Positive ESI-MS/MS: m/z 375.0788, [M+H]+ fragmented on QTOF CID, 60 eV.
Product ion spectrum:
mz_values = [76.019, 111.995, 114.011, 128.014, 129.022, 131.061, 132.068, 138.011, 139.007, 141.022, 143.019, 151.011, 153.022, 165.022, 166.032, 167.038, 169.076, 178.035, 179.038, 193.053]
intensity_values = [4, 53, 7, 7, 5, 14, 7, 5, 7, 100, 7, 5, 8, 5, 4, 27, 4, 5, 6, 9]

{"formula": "C18H16Cl2N4O", "smiles": "Clc1ccc(N2CCC(c3nc(-c4ccccc4Cl)no3)CC2)nc1"}
